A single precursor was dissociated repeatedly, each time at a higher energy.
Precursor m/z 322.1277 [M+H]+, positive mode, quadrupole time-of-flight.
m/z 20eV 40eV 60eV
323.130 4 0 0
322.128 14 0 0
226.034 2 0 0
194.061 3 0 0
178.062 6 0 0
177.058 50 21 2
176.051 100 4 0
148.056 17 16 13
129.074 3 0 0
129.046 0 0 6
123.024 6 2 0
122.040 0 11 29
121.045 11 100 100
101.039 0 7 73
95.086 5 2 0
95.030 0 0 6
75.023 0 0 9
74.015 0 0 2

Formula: C17H20FNO2S
Smiles: O=S(Cc1coc(-c2ccc(F)cc2)n1)CC1CCCCC1
